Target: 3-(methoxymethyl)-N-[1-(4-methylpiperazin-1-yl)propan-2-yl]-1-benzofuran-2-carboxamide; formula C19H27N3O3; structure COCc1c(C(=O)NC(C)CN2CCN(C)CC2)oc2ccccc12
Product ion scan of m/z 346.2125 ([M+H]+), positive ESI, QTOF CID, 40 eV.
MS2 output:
97.0763 4
98.0839 9
113.1075 15
131.0497 4
141.1393 11
145.0652 10
159.0444 45
171.0442 4
171.0807 11
186.0920 18
214.0869 100
216.1024 18
CCS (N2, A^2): 185.2
